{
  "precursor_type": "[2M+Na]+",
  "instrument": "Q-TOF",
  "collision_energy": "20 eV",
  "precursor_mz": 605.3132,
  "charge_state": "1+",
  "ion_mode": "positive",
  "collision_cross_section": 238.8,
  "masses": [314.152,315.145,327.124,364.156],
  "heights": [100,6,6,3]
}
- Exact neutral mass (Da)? 291.1617
- What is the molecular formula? C12H25N3O3S
